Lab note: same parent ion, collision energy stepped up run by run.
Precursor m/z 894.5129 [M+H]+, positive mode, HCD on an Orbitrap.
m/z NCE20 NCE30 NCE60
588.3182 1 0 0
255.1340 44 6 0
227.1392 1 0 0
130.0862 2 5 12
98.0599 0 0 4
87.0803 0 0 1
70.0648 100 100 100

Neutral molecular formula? C50H67N7O8. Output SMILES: COC(=O)NC(C(=O)N1CCCC1C(=O)Nc1ccc(C2CCC(c3ccc(NC(=O)C4CCCN4C(=O)C(NC(=O)OC)C(C)C)cc3)N2c2ccc(C(C)(C)C)cc2)cc1)C(C)C. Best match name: Ombitasvir.
